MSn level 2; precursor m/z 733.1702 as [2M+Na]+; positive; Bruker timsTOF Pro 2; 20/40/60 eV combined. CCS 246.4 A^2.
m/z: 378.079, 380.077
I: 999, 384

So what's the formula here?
C16H16ClF2N3O2
